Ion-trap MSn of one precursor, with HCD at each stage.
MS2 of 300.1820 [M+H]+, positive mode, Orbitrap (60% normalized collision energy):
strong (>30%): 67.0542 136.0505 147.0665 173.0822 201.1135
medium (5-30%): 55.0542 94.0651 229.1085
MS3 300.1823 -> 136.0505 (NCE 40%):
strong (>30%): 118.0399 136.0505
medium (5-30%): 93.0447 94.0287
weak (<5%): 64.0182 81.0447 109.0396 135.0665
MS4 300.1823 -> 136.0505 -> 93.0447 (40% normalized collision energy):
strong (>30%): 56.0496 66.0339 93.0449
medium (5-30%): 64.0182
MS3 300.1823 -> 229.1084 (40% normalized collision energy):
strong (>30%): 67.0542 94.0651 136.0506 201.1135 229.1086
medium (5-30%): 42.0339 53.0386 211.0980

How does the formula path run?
C16H22N5O+ -(C4H9N)-> C12H13N4O+
1. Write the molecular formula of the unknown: C16H21N5O
2. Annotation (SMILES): O=C(NCC1CC1)C1CCCN(c2ncnc3[nH]ccc23)C1
